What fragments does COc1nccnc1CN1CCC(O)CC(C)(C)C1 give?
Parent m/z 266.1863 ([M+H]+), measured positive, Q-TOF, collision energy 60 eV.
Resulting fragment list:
Ion m/z	Relative intensity
93.0454	100
95.0611	22
96.0814	2
110.0976	5
123.0560	9
138.1289	5
156.1395	2
